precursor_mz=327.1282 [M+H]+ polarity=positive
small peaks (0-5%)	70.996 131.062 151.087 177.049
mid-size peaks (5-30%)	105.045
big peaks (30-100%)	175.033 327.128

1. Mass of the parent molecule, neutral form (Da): 326.1201
2. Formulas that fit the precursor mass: C17H18N4OS (+2.4 ppm), C15H23N2O2PS (-2.6 ppm), C11H20F2N4O3S (-4.6 ppm), C16H22O5S (+6.5 ppm), C10H20F5N2O2P (+8.2 ppm); 54 CHNOPSFCl formulas within 10 ppm
3. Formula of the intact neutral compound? C17H18N4OS
4. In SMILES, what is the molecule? c1ccc(-c2nc(CN3CCC(c4ncco4)CC3)cs2)nc1
5. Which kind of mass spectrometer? Bruker timsTOF Pro 2
6. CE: 20/40/60 eV combined
7. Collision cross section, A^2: 178.1
